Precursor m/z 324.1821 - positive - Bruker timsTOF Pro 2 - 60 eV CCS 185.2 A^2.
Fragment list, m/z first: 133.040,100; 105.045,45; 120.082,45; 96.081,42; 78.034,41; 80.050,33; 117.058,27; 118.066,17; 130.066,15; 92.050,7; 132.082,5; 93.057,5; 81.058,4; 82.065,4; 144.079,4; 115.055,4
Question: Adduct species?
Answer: [M+H]+
Question: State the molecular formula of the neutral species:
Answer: C18H21N5O
Question: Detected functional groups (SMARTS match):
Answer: amide; tertiary amine; nitrile; pyridine; pyrrolidine
Question: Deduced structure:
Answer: CN1CCC(CNC(=O)c2cc(C#N)cn2C)C1c1cccnc1
